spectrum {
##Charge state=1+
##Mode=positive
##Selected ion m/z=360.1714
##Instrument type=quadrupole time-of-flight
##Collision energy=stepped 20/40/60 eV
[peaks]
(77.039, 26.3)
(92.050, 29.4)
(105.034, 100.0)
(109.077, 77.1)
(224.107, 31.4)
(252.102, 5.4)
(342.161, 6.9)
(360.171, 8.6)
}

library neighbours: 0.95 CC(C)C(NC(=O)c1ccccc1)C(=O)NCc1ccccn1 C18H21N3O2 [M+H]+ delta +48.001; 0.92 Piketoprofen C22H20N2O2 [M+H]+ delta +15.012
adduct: [M+H]+
neutral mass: 359.1634
formula: C22H21N3O2
smiles: O=C(NC(Cc1ccccc1)C(=O)NCc1ccccn1)c1ccccc1
